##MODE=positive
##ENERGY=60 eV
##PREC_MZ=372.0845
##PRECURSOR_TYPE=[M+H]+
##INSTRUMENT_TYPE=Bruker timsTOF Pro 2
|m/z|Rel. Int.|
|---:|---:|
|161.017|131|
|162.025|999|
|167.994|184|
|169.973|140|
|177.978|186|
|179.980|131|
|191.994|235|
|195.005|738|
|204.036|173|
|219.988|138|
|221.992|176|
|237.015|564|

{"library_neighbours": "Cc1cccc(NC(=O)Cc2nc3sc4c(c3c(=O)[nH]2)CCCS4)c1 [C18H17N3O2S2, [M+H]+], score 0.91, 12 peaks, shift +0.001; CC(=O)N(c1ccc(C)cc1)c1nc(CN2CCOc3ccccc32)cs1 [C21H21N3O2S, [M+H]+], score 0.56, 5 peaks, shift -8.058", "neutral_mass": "371.0762", "candidate_formulas": "C15H10FN7O4 (-1.6 ppm), C18H17N3O2S2 (+2.7 ppm), C9H21Cl2F2N5O2S (+3.0 ppm), C11H17F3N5O2PS (-5.5 ppm), C11H14FN9OS2 (+6.9 ppm); 134 CHNOPSFCl formulas within 10 ppm", "formula": "C18H17N3O2S2", "precursor_ion": "C18H18N3O2S2+", "fragments": "237.015 C10H9N2OS2+; 195.005 C8H7N2S2+; 162.025 C8H6N2S+", "smiles": "c12sc3nc(CC(=O)Nc4ccc(C)cc4)[nH]c(=O)c3c1CCCS2"}
